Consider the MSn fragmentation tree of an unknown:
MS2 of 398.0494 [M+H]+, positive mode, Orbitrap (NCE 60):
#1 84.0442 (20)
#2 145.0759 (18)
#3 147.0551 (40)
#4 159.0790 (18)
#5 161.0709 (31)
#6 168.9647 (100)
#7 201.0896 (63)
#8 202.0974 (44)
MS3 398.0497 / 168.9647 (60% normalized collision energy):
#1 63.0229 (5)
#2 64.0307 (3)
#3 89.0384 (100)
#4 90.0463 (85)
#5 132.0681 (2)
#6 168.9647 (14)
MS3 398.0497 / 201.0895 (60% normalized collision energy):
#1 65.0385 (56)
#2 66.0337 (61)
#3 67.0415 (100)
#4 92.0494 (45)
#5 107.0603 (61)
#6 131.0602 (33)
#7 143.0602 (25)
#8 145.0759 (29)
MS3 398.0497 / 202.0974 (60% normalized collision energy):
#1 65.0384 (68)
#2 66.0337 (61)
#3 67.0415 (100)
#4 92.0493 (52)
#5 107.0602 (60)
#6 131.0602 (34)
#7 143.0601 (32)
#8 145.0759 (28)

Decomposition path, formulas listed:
C19H17BrN3O2+, minus C12H11N3O2 gives C7H6Br+
C19H17BrN3O2+, minus C8H6BrO gives C11H11N3O+
C19H17BrN3O2+, minus C8H5BrO gives C11H12N3O+
{"formula": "C19H16BrN3O2", "smiles": "Cn1nc(-c2ccc(NC(=O)Cc3ccc(Br)cc3)cc2)ccc1=O"}
